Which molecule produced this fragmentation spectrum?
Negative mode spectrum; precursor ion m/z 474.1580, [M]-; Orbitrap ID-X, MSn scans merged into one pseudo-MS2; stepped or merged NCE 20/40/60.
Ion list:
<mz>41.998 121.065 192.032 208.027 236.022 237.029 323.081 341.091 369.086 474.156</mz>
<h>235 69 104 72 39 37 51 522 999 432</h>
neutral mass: 474.1580
precursor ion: C30H22N2O4-
fragments: 369.086 C22H13N2O4-; 341.091 C21H13N2O3-; 323.081 C21H11N2O2-; 237.029 C13H5N2O3-; 236.022 C13H4N2O3-; 41.998 CNO-
diagnostic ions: 41.998 = cyanate
formula: C30H22N2O4
rdbe: 21
groups: imide, benzene ring
smiles: Cc1ccc(C)c(N2C(=O)c3ccc4c5c(ccc(c35)C2=O)C(=O)N(c2cc(C)ccc2C)C4=O)c1
